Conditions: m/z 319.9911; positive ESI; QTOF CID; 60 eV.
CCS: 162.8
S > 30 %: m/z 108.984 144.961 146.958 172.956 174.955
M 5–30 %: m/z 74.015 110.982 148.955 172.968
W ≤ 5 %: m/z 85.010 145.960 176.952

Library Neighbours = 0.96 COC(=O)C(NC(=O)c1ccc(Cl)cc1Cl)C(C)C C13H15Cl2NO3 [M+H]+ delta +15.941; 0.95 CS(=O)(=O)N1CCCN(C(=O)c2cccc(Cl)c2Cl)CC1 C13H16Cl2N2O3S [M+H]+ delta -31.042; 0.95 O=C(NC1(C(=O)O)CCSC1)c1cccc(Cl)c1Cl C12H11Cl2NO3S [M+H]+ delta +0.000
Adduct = [M+H]+
Neutral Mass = 318.9837
Candidate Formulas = C12H11Cl2NO3S (+0.5 ppm), C10HF4N3O5 (-4.4 ppm), C6H5F4N5O2S2 (+5.5 ppm), C10H9NO7S2 (+5.6 ppm); 70 CHNOPSFCl formulas within 10 ppm
Formula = C12H11Cl2NO3S
Fragments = 172.956 C7H3Cl2O+; 144.961 C6H3Cl2+; 108.984 C6H2Cl+
Groups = carboxylic acid, amide, thioether, benzene ring, aryl chloride
Smiles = c1c(Cl)ccc(C(=O)NC2(C(=O)O)CCSC2)c1Cl
